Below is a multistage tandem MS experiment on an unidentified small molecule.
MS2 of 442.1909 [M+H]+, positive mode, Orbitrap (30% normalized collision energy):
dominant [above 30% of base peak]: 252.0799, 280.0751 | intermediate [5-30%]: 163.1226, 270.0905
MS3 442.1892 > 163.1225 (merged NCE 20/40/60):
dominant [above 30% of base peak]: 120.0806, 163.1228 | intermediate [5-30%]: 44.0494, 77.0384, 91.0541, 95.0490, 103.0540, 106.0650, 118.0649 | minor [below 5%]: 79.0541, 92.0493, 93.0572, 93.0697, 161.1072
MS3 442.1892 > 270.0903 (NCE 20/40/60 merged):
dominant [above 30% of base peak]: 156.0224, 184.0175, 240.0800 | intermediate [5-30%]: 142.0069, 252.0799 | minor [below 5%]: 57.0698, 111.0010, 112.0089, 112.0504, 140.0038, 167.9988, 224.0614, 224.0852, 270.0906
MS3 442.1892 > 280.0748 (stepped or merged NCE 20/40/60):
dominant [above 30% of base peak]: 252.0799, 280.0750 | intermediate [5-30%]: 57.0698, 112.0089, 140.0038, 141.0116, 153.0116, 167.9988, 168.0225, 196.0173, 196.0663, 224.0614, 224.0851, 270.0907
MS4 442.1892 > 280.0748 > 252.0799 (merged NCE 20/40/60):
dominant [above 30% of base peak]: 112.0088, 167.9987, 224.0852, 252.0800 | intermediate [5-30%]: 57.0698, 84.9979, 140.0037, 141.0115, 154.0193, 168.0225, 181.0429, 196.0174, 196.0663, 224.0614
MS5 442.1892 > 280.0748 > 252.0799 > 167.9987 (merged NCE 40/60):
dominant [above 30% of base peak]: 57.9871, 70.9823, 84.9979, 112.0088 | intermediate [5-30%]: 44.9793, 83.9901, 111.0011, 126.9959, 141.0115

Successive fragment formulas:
C22H28N5O3S+ -(C12H13N3O3S)-> C10H15N2+
C22H28N5O3S+ -(C10H14N2)-> C12H14N3O3S+ -(CO)-> C11H14N3O2S+ -(C5H10N)-> C6H4N2O2S+
Provide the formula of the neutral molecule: C22H27N5O3S. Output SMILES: CC(C)CN1C(=O)CSc2cnn(CC(=O)N3CCN(c4ccccc4)CC3)c(=O)c21.
